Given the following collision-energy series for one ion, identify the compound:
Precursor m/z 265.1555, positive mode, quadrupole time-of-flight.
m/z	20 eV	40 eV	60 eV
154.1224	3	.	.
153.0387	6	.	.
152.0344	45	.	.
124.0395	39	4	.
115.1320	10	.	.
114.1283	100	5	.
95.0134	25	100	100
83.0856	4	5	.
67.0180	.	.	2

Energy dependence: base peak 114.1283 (C7H16N+) at low CE -> 95.0134 (C5H3O2+) at high CE.
1. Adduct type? [M+H]+
2. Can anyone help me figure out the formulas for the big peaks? 152.0344 C7H6NO3+; 124.0395 C6H6NO2+; 114.1283 C7H16N+; 95.0134 C5H3O2+
3. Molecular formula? C14H20N2O3
4. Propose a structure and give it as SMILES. CN(C(=O)CNC(=O)c1ccoc1)C1CCCCC1
